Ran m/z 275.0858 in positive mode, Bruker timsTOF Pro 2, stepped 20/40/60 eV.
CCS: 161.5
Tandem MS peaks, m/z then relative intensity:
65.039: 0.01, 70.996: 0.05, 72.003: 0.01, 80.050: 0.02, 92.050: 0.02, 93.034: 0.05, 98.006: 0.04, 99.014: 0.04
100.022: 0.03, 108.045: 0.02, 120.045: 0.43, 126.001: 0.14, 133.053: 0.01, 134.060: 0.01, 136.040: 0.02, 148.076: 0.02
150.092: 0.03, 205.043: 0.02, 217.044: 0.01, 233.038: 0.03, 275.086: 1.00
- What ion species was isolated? [M+H]+
- State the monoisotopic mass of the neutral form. 274.0776
- Write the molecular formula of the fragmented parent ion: C14H15N2O2S+
- Propose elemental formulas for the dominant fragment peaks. 233.038 C11H9N2O2S+, 126.001 C5H4NOS+, 120.045 C7H6NO+, 100.022 C4H6NS+, 99.014 C4H5NS+, 98.006 C4H4NS+, 93.034 C6H5O+
- Give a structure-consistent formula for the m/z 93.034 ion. C6H5O+
- Single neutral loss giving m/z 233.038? C3H6
- Formula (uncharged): C14H14N2O2S
- What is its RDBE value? 9
- Substructures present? amide, benzene ring, thiazole
- Proposed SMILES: Cc1ncsc1C(=O)N1c2ccccc2OCC1C
